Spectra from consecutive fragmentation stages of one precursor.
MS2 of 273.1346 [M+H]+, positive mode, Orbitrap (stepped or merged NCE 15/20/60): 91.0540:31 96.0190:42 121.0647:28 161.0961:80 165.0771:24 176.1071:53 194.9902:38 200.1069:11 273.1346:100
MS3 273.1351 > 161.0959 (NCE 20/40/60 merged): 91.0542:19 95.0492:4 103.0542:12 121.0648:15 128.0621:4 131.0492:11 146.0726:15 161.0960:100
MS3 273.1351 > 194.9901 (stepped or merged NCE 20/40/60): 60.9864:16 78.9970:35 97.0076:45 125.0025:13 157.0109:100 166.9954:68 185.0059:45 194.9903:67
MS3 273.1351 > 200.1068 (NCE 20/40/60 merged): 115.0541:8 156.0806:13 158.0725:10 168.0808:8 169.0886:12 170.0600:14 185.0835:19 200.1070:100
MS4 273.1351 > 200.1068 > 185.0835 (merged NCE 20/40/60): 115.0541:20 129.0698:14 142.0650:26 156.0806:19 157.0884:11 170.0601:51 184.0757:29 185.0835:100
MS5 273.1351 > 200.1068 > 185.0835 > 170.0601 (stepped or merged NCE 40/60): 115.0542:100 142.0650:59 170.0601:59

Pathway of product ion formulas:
C14H17N4O2+ -(C3H4N4O)-> C11H13O+
1. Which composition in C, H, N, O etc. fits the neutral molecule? C14H16N4O2
2. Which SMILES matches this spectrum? COc1ccc(C2CCN(C(=O)c3cn[nH]n3)C2)cc1
